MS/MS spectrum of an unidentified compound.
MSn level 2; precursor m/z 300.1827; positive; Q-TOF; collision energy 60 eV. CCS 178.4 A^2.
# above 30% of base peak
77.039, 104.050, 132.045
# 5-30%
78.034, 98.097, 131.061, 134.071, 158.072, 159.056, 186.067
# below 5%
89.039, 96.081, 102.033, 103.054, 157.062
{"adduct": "[M+H]+", "neutral_mass": "299.1746", "precursor_ion": "C16H22N5O+", "fragments": "132.045 C8H6NO+, 104.050 C7H6N+, 77.039 C6H5+", "diagnostic_ions": "77.039 = phenyl", "formula": "C16H21N5O", "rdbe": "9", "groups": "amide, tertiary amine, benzene ring, piperidine", "smiles": "C1CN(C)CCC1NC(=O)c1ccc(-n2cncn2)cc1C"}
